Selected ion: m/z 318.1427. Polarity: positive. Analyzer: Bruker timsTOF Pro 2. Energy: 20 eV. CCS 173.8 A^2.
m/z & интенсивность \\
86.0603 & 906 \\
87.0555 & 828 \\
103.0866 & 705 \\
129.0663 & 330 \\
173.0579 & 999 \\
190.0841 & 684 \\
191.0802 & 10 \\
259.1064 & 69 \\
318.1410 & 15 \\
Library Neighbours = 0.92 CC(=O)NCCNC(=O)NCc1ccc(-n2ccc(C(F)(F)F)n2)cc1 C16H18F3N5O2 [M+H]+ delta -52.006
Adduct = [M+H]+
Neutral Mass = 317.1351
Candidate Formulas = C9H24N3O7P (+0.7 ppm), C14H18F3N3O2 (+1.0 ppm), C11H20ClN7O2 (-4.0 ppm), C13H24N3O2PS (+8.6 ppm), C10H14F3N9 (+9.5 ppm); 39 CHNOPSFCl formulas within 10 ppm
Formula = C14H18F3N3O2
Fragments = 190.0841 C9H11F3N+, 173.0579 C9H8F3+, 103.0866 C4H11N2O+, 87.0555 C3H7N2O+, 86.0603 C4H8NO+
Smiles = C(=O)(NCCNC(C)=O)NCc1ccc(C(F)(F)F)cc1C
